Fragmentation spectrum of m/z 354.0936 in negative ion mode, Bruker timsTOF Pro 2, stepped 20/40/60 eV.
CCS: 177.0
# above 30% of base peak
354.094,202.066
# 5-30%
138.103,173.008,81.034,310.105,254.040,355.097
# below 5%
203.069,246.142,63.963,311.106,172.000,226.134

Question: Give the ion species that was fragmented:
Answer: [M-H]-
Question: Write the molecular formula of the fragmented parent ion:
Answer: C15H17FN3O4S-
Question: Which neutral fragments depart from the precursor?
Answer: CO2 (carbon dioxide) to 310.105
Question: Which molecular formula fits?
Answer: C15H18FN3O4S
Question: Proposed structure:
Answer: Cc1c(F)cc(C(=O)O)cc1S(=O)(=O)Nc1cnn(C(C)(C)C)c1
